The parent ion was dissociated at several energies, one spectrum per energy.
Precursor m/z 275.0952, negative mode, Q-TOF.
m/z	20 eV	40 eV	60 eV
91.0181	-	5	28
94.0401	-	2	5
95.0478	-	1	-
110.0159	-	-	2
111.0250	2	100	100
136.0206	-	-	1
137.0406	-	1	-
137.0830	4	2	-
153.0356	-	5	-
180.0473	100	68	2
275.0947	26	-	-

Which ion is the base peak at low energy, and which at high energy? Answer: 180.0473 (C9H7FNO2-) and 111.0250 (C6H4FO-), respectively.
ADDUCT: [M-H]-
FORMULA: C13H13FN4O2
NAME: 2-fluoro-6-{8-methyl-5H,6H,7H,8H-[1,2,4]triazolo[4,3-a]pyrazine-7-carbonyl}phenol
SMILES: CC1c2nncn2CCN1C(=O)c1cccc(F)c1O
